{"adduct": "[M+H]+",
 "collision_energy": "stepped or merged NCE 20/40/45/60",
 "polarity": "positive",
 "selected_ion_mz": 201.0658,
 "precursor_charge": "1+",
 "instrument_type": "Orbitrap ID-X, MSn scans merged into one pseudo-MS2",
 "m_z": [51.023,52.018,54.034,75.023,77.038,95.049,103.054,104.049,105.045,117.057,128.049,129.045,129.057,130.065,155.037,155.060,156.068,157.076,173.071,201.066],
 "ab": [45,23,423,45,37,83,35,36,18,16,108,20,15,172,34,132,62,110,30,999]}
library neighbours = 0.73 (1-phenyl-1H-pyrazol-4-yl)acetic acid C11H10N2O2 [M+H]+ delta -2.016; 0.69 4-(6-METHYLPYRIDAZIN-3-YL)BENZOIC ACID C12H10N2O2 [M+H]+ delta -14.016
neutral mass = 200.0586
formula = C11H8N2O2
precursor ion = C11H9N2O2+
fragments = 157.076 C10H9N2+, 156.068 C10H8N2+, 155.060 C10H7N2+, 77.038 C6H5+, 75.023 C6H3+
neutral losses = CO2 (carbon dioxide) to 157.076; CH2O2 (formic acid (or H2O + CO)) to 155.060
rdbe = 9
groups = carboxylic acid, benzene ring
smiles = O=C(O)c1cnnc(-c2ccccc2)c1
